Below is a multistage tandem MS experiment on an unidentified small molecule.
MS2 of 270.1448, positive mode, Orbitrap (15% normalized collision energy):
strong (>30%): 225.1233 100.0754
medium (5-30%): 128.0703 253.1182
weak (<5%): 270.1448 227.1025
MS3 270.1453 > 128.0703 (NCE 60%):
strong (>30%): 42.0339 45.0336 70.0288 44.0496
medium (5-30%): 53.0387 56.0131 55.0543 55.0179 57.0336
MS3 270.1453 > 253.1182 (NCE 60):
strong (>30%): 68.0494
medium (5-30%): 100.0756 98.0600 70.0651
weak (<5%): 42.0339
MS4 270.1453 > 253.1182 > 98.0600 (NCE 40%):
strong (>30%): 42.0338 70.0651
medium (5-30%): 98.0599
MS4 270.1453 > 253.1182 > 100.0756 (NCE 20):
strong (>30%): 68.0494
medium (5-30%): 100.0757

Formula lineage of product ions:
C12H20N3O4+ -(C6H10N2O2)-> C6H10NO2+
C12H20N3O4+ -(H3N)-> C12H17N2O4+ -(C7H9NO3)-> C5H8NO+
C12H20N3O4+ -(H3N)-> C12H17N2O4+ -(C7H7NO3)-> C5H10NO+
Ionization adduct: [M+H]+
Give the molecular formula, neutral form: C12H19N3O4
Inferred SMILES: COC1CC(C(N)=O)N(C(=O)C2CC(=O)N(C)C2)C1
